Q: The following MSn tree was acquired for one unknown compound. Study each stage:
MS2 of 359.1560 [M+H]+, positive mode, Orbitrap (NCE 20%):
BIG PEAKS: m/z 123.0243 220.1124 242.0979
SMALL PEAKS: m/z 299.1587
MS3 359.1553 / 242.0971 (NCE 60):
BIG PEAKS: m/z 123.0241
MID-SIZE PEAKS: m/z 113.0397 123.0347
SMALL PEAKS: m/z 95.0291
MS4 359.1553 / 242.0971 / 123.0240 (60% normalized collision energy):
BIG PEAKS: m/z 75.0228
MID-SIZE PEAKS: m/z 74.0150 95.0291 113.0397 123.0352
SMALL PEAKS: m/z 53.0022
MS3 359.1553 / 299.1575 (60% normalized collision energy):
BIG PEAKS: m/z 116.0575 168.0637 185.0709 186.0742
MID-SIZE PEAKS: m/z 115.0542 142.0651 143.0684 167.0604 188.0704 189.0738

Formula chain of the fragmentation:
C23H20FN2O+, minus C8H7N gives C15H13FNO+, minus C8H9N gives C7H4FO+
C23H20FN2O+, minus C5 gives C18H20FN2O+
Which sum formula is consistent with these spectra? C23H19FN2O. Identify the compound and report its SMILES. O=C(NCC(c1ccccc1)c1c[nH]c2ccccc12)c1ccccc1F. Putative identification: 2-fluoro-N-[2-(1H-indol-3-yl)-2-phenylethyl]benzamide.
